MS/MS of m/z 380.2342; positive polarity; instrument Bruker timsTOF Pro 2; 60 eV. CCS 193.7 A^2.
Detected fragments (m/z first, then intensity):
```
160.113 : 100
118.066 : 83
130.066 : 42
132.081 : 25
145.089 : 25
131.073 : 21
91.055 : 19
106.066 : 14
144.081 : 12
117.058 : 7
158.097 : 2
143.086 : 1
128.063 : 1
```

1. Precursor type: [M+H]+
2. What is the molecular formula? C23H29N3O2
3. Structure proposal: CCNC(=O)c1ccc(CNC(=O)CCN2c3ccccc3CCC2C)cc1
